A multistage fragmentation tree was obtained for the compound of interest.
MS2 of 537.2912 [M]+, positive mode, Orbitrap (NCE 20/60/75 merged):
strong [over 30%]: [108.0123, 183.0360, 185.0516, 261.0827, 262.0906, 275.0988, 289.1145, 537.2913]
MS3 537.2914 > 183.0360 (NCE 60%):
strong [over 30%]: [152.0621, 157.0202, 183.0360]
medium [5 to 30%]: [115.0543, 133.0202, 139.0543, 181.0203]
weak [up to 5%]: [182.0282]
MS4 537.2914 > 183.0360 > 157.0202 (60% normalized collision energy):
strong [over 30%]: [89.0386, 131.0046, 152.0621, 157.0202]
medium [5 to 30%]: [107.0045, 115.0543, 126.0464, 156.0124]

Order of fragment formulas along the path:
C36H42O2P+ -(C24H34O2)-> C12H8P+ -(C2H2)-> C10H6P+
{"formula": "C36H42O2P+", "name": "SKQ-1 ion", "smiles": "O=C1C(CCCCCCCCCC[P+](c2ccccc2)(c2ccccc2)c2ccccc2)=CC(=O)C(C)=C1C"}
